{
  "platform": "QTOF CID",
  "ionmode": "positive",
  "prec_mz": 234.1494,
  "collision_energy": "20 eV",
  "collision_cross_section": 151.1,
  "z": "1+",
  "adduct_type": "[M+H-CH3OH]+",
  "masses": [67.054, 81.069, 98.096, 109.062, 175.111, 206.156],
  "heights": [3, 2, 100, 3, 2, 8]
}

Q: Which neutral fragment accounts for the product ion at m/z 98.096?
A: C8H8O2
Q: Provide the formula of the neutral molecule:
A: C15H23NO3
Q: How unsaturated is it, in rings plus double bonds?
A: 5
Q: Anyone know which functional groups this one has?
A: ester, amide, methoxy
Q: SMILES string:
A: COC(=O)C1(NC(=O)CC2C=CCC2)CCCCC1
